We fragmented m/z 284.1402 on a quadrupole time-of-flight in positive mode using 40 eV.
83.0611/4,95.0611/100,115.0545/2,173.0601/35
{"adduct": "[M+H]+", "formula": "C16H17N3O2", "fragments": "173.0601 C11H9O2+; 95.0611 C5H7N2+; 83.0611 C4H7N2+", "groups": "amide, benzene ring, furan, pyrazole", "smiles": "CCc1ccc2occ(C(=O)NCc3ccnn3C)c2c1"}
